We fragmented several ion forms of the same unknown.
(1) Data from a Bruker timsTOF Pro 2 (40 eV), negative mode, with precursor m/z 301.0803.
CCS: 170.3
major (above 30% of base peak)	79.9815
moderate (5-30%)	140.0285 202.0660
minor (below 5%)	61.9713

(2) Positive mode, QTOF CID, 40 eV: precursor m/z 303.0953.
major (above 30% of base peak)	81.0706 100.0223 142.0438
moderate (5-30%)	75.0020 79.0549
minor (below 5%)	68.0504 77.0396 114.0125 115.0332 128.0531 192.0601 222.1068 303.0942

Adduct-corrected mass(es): 302.0876 from 301.0803 as [M-H]-, 302.0880 from 303.0953 as [M+H]+.
What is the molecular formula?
C11H18N4O2S2
Assigned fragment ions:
from the [M-H]- precursor, 140.0285 C5H6N3S-; 79.9815 H2NO2S-; 61.9713 NOS-
Translate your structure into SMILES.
S(N)(=O)(=O)CC1CCC(Nc2nc(C3CC3)ns2)C1
